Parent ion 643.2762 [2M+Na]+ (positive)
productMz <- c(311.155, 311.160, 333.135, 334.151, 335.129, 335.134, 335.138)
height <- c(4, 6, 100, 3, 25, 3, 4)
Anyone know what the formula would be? C16H23ClN2O2. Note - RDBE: 6. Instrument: Bruker timsTOF Pro 2. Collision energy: 20/40/60 eV combined. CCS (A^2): 251.3.
